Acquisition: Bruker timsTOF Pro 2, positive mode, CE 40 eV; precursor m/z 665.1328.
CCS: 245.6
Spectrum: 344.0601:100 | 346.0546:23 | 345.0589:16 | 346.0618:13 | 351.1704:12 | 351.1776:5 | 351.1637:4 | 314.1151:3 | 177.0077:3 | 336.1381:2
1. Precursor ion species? [2M+Na]+
2. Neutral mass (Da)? 321.0703
3. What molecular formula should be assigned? C15H16ClN3OS
4. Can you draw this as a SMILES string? O=C(NCCc1nccs1)N1CCc2cc(Cl)ccc2C1
